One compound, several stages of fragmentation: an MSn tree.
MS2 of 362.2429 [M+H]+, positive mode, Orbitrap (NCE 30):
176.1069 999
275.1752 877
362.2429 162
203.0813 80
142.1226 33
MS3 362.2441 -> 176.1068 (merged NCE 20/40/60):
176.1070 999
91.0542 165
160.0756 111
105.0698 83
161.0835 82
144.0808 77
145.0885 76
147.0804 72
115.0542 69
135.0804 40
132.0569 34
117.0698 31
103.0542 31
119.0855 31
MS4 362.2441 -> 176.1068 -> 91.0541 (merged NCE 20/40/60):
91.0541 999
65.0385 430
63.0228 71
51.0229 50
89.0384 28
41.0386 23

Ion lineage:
C20H32N3O3+ -(C9H18N2O2)-> C11H14NO+ -(C4H7NO)-> C7H7+
Q: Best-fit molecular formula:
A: C20H31N3O3
Q: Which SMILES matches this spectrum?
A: COc1cccc2c1CCN(CC(=O)NCC(C)(C)N1CCOCC1)C2
